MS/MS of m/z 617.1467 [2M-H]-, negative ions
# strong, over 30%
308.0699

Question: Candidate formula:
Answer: C15H16ClNO4
Question: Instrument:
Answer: Bruker timsTOF Pro 2
Question: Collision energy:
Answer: 20 eV
Question: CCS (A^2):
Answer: 233.8
